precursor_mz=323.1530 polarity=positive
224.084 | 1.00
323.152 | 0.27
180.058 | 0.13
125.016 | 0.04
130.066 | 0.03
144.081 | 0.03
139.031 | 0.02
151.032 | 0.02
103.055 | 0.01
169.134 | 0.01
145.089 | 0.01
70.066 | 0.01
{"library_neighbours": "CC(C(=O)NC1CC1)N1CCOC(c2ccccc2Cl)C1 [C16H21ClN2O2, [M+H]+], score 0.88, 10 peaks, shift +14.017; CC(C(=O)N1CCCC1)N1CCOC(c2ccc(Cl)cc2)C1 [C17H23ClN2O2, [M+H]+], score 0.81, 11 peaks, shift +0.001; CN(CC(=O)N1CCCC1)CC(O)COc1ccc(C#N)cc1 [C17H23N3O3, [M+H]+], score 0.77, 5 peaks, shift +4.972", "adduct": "[M+H]+", "candidate_formulas": "C17H23ClN2O2 (+2.8 ppm), C13H21F3N4S (+5.7 ppm), C11H18N10S (+6.4 ppm), C22H23Cl (-9.6 ppm); 40 CHNOPSFCl formulas within 10 ppm", "formula": "C17H23ClN2O2", "fragments": "224.084 C12H15ClNO+, 180.058 C10H11ClN+, 144.081 C10H10N+, 130.066 C9H8N+, 125.016 C7H6Cl+", "smiles": "CC(C(=O)N1CCCC1)N1CCOC(c2ccccc2Cl)C1", "instrument": "Bruker timsTOF Pro 2", "collision_energy": "20/40/60 eV combined", "ccs": "174.7"}
